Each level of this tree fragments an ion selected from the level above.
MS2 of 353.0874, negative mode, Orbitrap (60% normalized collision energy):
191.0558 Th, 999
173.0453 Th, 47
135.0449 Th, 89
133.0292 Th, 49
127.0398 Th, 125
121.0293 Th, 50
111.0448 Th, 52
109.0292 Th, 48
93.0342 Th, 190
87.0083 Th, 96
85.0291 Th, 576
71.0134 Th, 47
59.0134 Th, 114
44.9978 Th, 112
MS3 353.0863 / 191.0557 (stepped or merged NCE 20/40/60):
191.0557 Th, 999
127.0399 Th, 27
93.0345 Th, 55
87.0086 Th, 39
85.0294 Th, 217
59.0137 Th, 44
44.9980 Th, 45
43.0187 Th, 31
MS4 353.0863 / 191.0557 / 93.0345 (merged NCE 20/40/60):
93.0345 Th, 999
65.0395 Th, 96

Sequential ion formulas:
C16H17O9-, minus C9H6O3 gives C7H11O6-, minus CH6O5 gives C6H5O-
Question: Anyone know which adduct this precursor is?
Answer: [M-H]-
Question: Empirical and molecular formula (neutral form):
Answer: C16H18O9
Question: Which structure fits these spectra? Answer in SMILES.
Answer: O=C(C=Cc1ccc(O)c(O)c1)OC1(C(=O)O)CC(O)C(O)C(O)C1
Question: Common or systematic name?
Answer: 1-Caffeoylquinic acid
Question: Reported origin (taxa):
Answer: Morus alba, Cynara cardunculus, Xanthium strumarium
